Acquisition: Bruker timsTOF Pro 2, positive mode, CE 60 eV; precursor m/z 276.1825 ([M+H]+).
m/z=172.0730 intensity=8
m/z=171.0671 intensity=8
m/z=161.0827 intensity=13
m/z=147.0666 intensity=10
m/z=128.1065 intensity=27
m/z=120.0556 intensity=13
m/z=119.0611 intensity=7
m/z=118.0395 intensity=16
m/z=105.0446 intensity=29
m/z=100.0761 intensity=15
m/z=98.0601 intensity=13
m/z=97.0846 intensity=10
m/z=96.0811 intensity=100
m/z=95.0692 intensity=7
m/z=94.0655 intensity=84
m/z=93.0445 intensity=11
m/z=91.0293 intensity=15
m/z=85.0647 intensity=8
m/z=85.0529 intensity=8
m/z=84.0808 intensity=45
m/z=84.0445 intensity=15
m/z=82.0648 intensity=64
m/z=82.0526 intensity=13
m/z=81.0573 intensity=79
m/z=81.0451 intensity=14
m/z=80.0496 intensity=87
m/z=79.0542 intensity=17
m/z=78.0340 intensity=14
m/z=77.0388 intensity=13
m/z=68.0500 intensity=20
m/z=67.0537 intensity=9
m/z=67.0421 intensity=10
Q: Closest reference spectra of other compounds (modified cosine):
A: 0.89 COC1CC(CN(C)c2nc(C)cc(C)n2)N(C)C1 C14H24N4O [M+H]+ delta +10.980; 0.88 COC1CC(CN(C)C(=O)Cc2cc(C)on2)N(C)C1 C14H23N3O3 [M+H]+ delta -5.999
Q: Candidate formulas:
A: C14H21N5O (+2.2 ppm), C12H26N3O2P (-3.8 ppm), C13H26ClN3O (-4.4 ppm); 7 CHNOPSFCl formulas within 10 ppm
Q: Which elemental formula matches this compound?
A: C14H21N5O
Q: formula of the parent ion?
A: C14H22N5O+
Q: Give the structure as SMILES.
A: COC1CC(CN(C)c2nc(C)cc(C#N)n2)N(C)C1
